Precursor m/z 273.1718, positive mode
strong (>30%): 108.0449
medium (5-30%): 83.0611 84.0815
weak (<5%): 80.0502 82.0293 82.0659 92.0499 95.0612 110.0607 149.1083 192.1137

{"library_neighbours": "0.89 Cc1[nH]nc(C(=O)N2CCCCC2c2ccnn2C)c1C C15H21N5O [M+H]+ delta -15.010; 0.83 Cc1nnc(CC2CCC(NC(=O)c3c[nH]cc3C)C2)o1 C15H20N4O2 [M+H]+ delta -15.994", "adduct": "[M+H]+", "formula": "C15H20N4O", "groups": "amide, piperidine, pyrazole", "name": "2-(1-methyl-1H-pyrazol-5-yl)-1-(4-methyl-1H-pyrrole-3-carbonyl)piperidine", "smiles": "Cc1c[nH]cc1C(=O)N1CCCCC1c1ccnn1C", "instrument": "Bruker timsTOF Pro 2", "collision_energy": "40 eV", "ccs": "165.6"}
